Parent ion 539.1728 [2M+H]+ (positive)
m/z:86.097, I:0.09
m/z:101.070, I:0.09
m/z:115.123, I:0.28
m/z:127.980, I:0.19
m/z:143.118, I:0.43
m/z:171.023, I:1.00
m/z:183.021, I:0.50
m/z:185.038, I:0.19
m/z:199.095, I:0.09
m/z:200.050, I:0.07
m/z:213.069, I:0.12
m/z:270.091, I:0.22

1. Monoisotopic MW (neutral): 269.0834
2. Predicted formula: C11H15N3O3S
3. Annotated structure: CC(C)N1CCN(C(=O)c2csc(=O)[nH]2)CC1=O
4. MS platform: Bruker timsTOF Pro 2
5. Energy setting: 60 eV
6. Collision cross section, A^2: 214.1
